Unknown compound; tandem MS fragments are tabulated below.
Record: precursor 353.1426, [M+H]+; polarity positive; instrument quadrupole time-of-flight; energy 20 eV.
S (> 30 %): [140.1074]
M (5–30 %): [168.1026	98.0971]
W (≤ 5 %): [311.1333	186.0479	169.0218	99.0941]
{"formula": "C18H22ClFN2O2", "smiles": "CC(=O)NC(CC1CCC1)C(=O)NC1CC1c1ccc(Cl)c(F)c1"}
